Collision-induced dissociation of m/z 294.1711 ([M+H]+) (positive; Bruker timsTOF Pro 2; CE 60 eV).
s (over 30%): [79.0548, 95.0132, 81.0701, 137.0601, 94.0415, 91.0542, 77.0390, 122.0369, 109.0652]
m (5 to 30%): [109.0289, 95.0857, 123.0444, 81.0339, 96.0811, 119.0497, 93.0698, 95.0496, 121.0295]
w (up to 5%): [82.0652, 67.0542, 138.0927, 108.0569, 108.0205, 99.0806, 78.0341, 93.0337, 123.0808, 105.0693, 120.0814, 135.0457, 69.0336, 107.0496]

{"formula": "C16H23NO4", "smiles": "C(=O)(c1ccoc1C(C)C)N1CCC(CCC(=O)O)CC1"}
